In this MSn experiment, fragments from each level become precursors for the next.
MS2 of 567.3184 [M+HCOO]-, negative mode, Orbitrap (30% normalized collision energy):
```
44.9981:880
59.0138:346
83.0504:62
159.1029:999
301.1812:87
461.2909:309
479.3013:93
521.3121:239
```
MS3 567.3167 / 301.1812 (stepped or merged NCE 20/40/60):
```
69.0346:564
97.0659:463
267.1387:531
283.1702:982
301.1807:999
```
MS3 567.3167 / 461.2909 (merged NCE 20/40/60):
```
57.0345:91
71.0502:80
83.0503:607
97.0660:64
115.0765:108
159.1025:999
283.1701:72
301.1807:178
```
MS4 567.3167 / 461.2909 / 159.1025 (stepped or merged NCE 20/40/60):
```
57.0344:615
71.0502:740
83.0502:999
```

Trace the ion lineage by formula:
C30H47O10-, minus C11H22O7 gives C19H25O3-
C30H47O10-, minus C3H6O4 gives C27H41O6-, minus C19H26O3 gives C8H15O3-
{"formula": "C29H46O8", "class": "Lipids and lipid-like molecules > Steroids and steroid derivatives", "np_class": "Terpenoids > Steroids > Ecdysteroids", "smiles": "CC(=O)OC1CC2(C)C(CC1O)C(=O)C=C1C2CCC2(C)C(C(C)(O)C(O)CCC(C)(C)O)CCC12O", "name": "2-O-Acetyl-20-hydroxyecdysone"}
